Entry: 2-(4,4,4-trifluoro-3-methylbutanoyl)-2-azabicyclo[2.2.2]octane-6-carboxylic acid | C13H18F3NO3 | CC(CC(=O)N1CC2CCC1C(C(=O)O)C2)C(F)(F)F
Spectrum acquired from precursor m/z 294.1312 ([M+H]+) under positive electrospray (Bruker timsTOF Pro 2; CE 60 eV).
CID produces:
(110.097,100) C7H12N+
(94.066,75)
(91.036,63) C4H5F2+
(77.039,46) C6H5+
(93.070,31) C7H9+
(91.055,29)
(138.092,23) C8H12NO+
(93.058,18)
(71.029,17) C4H4F+
(95.086,14) C7H11+
(81.070,13) C6H9+
(68.050,10) C4H6N+
(92.050,7) C6H6N+
(79.054,5) C6H7+
(96.081,5) C6H10N+
(67.055,5) C5H7+
(120.082,4)
(82.065,4) C5H8N+
Collision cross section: 156.0
